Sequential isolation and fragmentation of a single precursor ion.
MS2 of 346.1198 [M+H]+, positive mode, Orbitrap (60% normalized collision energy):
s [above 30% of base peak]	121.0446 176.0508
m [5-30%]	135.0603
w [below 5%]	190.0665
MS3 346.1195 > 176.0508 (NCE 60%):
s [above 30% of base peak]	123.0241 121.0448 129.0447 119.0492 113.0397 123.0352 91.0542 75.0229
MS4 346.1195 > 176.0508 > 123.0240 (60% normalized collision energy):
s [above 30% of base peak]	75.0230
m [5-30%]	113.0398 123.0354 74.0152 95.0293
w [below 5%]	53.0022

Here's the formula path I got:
C17H17FN3O4+ -(C7H10N2O3)-> C10H7FNO+ -(C3H3N)-> C7H4FO+
So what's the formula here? C17H16FN3O4. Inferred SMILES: O=C1CCC(NC(=O)CCc2ncc(-c3ccc(F)cc3)o2)C(=O)N1.
